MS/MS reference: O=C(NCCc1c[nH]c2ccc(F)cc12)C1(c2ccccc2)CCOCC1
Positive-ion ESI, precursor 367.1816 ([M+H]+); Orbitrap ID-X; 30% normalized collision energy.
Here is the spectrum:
strong (>30%): 161.0961 [C11H13O+]
medium (5-30%): 91.0540 [C7H7+] 117.0697 [C9H9+] 131.0854 [C10H11+] 143.0855 [C11H11+] 162.0714 [C10H9FN+]
weak (<5%): 83.0488 [C5H7O+] 105.0696 [C8H9+] 367.1832 [C22H24FN2O2+]
